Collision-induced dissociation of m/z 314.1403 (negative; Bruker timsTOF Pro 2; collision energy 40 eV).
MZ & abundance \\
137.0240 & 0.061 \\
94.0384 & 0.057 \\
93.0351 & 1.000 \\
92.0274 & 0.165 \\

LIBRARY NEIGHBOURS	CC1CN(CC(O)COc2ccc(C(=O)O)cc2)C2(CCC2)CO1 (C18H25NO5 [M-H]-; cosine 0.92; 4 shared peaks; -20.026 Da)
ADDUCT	[M-H]-
FORMULA	C18H21NO4
FRAGMENTS	137.0240 C7H5O3-; 93.0351 C6H5O-; 92.0274 C6H4O-
SMILES	O=C(O)c1ccc(OCCNC(=O)C2CC3CC2C2CC32)cc1
